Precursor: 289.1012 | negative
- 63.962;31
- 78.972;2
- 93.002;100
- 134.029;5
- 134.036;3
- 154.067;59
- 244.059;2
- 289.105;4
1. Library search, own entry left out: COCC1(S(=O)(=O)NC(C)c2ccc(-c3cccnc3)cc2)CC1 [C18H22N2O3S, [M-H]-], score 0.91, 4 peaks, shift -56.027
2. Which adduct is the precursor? [M-H]-
3. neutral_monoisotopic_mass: 290.1089
4. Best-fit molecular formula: C15H18N2O2S
5. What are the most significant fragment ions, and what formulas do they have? 154.067 C11H8N-, 93.002 C2H5O2S-, 63.962 O2S-
6. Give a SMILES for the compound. CCS(=O)(=O)NC(C)c1ccc(-c2cccnc2)cc1
7. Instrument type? Bruker timsTOF Pro 2
8. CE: 40 eV
9. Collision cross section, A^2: 173.8
